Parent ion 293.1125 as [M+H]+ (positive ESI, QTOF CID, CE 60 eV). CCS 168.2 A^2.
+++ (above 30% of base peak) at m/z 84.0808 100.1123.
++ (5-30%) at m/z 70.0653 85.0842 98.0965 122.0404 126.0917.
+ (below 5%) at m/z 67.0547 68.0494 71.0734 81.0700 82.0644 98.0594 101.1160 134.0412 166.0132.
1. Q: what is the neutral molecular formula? C15H17FN2OS
2. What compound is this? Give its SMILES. CC1CCN(C(=O)CSc2ccc(C#N)cc2F)CC1
